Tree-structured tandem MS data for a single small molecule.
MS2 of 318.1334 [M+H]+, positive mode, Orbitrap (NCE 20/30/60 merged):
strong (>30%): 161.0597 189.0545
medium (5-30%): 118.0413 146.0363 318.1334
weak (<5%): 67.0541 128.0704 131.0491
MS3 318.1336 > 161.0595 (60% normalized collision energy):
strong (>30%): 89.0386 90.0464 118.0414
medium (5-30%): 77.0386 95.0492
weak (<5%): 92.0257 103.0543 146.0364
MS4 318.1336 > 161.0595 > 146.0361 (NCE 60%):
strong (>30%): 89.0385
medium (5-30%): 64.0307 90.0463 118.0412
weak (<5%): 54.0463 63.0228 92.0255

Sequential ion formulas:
C17H20NO5+ -(C7H11NO3)-> C10H9O2+ -(CH3)-> C9H6O2+
State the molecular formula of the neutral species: C17H19NO5
Structure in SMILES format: COc1ccc2c(c1)C=C(C(=O)N1CCC(C(=O)O)CC1)CO2
